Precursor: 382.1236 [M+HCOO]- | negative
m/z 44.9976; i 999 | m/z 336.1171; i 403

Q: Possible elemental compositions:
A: C19H19N3OS (+1.5 ppm), C14H14F3N7 (-2.6 ppm), C11H23F4N3S2 (-4.6 ppm); 29 CHNOPSFCl formulas within 5 ppm
Q: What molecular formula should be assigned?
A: C19H19N3OS
Q: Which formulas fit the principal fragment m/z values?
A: 336.1171 C19H18N3OS-
Q: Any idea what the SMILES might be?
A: CN(C)c1cccc(C(=O)NCc2ccnc(-c3ccsc3)c2)c1
Q: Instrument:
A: Orbitrap ID-X
Q: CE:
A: NCE 20
